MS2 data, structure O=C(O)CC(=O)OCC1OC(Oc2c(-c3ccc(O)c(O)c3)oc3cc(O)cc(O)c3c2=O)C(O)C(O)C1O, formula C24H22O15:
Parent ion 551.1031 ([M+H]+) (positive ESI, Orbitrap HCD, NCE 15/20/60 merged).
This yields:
- s >30%: 303.051 [C15H11O7+]
- m 5-30%: 69.033 [C4H5O+], 81.033 [C5H5O+], 85.028 [C4H5O2+], 87.008 [C3H3O3+], 127.039 [C6H7O3+]
- w <5%: 109.028 [C6H5O2+], 145.050 [C6H9O4+], 153.018 [C7H5O4+], 159.029 [C6H7O5+], 229.050, 257.045 [C14H9O5+]
